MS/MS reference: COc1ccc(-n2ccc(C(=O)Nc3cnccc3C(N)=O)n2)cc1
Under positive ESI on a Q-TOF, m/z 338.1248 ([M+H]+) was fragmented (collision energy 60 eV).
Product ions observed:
peaks <- data.frame(mz_array = c(158.0482, 130.0533, 142.0531, 132.0689, 78.0348, 120.0562, 121.0405, 129.0455, 201.0669, 160.0637, 133.0529, 93.0454, 164.0459, 141.0450, 103.0424, 117.0579, 157.0405, 77.0399, 146.0611, 114.0345),
  intensity_array = c(1000, 882, 680, 542, 540, 476, 406, 271, 253, 209, 192, 180, 146, 144, 135, 127, 121, 120, 116, 114),
  ann = c(NA, "C8H6N2+", "C9H6N2+", "C8H8N2+", "C5H4N+", "C6H6N3+", "C6H5N2O+", "C8H5N2+", "C11H9N2O2+", NA, NA, "C5H5N2+", "C7H6N3O2+", "C9H5N2+", NA, NA, "C9H5N2O+", "C6H5+", NA, NA))
CCS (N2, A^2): 186.8
